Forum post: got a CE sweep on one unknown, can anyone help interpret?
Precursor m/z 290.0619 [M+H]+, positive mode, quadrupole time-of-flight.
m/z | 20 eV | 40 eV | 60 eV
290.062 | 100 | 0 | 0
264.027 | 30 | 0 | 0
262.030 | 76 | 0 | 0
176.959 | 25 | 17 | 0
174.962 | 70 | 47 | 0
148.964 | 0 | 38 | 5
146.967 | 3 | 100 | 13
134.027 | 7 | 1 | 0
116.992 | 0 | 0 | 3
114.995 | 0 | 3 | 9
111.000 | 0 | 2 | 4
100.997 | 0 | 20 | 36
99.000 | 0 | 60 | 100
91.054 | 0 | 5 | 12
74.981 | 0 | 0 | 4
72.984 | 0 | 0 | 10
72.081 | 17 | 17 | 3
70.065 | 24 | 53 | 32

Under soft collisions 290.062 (C12H17ClNO3S+) leads; under hard collisions 99.000 (C5H4Cl+) leads.
Question: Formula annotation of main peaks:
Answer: 262.030 C10H13ClNO3S+; 174.962 C6H4ClO2S+; 146.967 C5H4ClOS+; 99.000 C5H4Cl+; 91.054 C7H7+; 72.081 C4H10N+; 70.065 C4H8N+
Question: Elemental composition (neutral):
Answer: C12H16ClNO3S
Question: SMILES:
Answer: C1CCN(S(=O)(=O)c2cc(Cl)ccc2OCC)C1
Question: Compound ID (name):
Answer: 1-(5-chloro-2-ethoxybenzenesulfonyl)pyrrolidine
